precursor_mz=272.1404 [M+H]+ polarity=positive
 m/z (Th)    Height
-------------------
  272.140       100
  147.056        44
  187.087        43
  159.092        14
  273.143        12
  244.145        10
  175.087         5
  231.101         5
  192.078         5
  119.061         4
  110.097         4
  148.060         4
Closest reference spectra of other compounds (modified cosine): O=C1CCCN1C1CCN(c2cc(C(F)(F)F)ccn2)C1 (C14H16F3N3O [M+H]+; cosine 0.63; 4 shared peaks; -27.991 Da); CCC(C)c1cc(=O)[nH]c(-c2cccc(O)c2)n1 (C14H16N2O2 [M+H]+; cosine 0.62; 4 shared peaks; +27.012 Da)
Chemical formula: C15H17N3O2
Top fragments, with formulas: 244.145 C14H18N3O+, 231.101 C12H13N3O2+, 192.078 C9H10N3O2+, 187.087 C11H11N2O+, 147.056 C8H7N2O+, 119.061 C7H7N2+, 110.097 C7H12N+
Notes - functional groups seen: amide; furan; pyrazole
Inferred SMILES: C=CCN(CC=C)C(=O)Cn1ccc(-c2ccco2)n1
Instrument: Bruker timsTOF Pro 2
Collision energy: 20 eV
